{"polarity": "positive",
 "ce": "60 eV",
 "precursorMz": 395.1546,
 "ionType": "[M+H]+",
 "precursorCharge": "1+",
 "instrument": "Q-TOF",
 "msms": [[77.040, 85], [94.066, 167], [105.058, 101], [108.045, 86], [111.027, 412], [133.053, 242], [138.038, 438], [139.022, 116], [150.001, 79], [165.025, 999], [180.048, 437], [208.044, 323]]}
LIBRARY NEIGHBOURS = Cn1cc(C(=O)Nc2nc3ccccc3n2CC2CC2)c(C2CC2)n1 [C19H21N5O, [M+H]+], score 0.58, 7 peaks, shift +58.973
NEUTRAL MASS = 394.1463
CANDIDATE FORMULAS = C11H29ClFN6O2PS (-2.4 ppm), C21H22N4O2S (+2.5 ppm), C14H25F3O9 (+5.7 ppm); 143 CHNOPSFCl formulas within 10 ppm
FORMULA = C21H22N4O2S
GROUPS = amide; thioether; benzene ring; pyrazole
SMILES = CSc1cc(C(=O)Nc2cc(-c3ccccc3C)nn2C)ccc1NC(C)=O
